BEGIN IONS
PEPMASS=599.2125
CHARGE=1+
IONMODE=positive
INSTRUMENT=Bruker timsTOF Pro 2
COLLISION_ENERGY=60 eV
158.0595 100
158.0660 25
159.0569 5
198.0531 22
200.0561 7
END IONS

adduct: [2M+Na]+
formula: C15H16N2O4
groups: carboxylic acid, amide, benzene ring, indole, morpholine
smiles: Cn1cc(C(=O)N2CCOCC2C(=O)O)c2ccccc21
name: 4-(1-methyl-1H-indole-3-carbonyl)morpholine-3-carboxylic acid
